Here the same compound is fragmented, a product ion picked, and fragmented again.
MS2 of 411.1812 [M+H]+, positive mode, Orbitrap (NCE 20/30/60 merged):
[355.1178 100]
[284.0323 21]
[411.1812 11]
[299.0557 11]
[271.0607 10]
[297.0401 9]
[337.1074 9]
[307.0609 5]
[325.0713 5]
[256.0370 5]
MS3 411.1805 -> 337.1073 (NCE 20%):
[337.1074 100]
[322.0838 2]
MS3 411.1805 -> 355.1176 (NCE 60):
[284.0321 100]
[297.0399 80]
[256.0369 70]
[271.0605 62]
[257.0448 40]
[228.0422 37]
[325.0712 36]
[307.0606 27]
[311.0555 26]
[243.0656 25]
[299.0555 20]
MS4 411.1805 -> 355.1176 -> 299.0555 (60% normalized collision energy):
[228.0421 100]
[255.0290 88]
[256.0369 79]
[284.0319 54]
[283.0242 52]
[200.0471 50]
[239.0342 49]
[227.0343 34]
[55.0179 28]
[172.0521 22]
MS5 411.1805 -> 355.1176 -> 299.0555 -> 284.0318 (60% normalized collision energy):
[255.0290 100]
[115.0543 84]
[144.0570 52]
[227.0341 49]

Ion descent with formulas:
C24H27O6+ -(C4H10O)-> C20H17O5+
C24H27O6+ -(C4H8)-> C20H19O6+ -(C4H8)-> C16H11O6+ -(CH3)-> C15H8O6+
formula: C24H26O6
class: 1-benzopyrans
np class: Shikimates and Phenylpropanoids > Xanthones > Plant xanthones
smiles: COc1c(O)cc2c(=O)c3c(O)cc(O)c(CC=C(C)C)c3oc2c1CC=C(C)C
name: Cratoxyarborenone E
